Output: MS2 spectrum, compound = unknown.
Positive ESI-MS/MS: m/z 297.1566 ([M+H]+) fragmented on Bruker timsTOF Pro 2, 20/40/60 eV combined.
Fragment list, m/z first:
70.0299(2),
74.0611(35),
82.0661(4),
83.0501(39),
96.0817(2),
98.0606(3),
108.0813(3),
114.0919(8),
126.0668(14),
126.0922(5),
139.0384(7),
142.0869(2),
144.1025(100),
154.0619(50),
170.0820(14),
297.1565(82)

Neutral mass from [M+H]+: 297.1566 - 1.0073 = 296.1493 Da.
The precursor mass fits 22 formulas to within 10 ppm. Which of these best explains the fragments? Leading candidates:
C10H21FN4O5 -0.9 ppm, 97%
C11H25N2O5P -2.7 ppm, 92%
C13H20N4O4 +2.9 ppm, 100%
C11H22F2N4OS +3.7 ppm, 100%
Equal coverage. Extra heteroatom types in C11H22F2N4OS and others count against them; C13H20N4O4 stands (+2.9 ppm, RDBE 6).
Peak-by-peak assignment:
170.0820 C8H12NO3+, loss of C5H9N3O
154.0619 C6H8N3O2+, loss of C7H13NO2
144.1025 C7H14NO2+, loss of C6H7N3O2
139.0384 C7H7O3+, loss of C6H14N4O
126.0922 C7H12NO+, loss of C6H9N3O3
126.0668 C5H8N3O+, loss of C8H13NO3
114.0919 C6H12NO+, loss of C7H9N3O3
83.0501 C5H7O+, loss of C8H14N4O3
74.0611 C3H8NO+, loss of C10H13N3O3
Annotation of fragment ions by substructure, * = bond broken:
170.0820 *C(=O)N1CCOC2(CCOC2)C1
154.0619 *C(=O)Nc1cn(C)nc1OC
144.1025 *N1CCOC2(CCOC2)C1
126.0668 *Nc1cn(C)nc1OC
Compound: COc1nn(C)cc1NC(=O)N1CCOC2(CCOC2)C1; Formula: C13H20N4O4
